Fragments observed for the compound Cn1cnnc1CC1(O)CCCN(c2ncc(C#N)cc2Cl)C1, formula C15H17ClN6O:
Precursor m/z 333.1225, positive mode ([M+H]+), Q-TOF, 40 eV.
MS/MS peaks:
79.0550|20 [C6H7+] 98.0721|60 [C4H8N3+] 150.1036|82 154.0177|33 [C6H5ClN3+] 162.1037|44 166.0177|171 [C7H5ClN3+] 204.0337|20 [C10H7ClN3+] 218.0488|74 [C11H9ClN3+] 232.0645|999 [C12H11ClN3+] 236.0598|64 [C11H11ClN3O+] 315.1129|24 [C15H16ClN6+]
